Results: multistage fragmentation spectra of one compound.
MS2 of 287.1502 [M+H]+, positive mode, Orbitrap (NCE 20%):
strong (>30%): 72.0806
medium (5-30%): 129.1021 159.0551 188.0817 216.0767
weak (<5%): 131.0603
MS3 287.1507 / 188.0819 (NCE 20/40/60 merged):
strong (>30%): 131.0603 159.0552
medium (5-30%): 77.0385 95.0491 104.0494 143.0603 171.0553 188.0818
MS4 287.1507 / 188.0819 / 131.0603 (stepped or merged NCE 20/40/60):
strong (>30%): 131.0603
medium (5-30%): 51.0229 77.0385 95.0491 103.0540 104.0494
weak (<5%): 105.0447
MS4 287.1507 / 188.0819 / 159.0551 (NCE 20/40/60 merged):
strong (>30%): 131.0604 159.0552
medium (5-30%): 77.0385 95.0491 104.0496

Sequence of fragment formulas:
C15H19N4O2+, minus C5H9NO gives C10H10N3O+, minus C2H3NO gives C8H7N2+
C15H19N4O2+, minus C5H9NO gives C10H10N3O+, minus CH3N gives C9H7N2O+
So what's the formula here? C15H18N4O2
Assigned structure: O=C(Cc1ccc2[nH]ncc2c1)NCC(=O)N1CCCC1
